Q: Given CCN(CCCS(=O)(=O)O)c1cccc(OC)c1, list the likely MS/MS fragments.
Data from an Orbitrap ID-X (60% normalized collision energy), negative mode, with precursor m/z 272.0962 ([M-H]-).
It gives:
strong (>30%): 79.9568
medium (5-30%): 80.9647 93.9725
